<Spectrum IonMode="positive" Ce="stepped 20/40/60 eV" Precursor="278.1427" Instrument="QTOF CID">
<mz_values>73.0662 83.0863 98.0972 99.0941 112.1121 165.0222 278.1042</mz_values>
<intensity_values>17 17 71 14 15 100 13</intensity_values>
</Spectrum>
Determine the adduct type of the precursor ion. [M+H]+. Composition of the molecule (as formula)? C12H23NO4S. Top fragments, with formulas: 165.0222 C5H9O4S+; 98.0972 C6H12N+; 83.0863 C6H11+. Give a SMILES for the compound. COC(=O)C(C)CS(=O)(=O)N(C)C(C)C1(C)CC1.
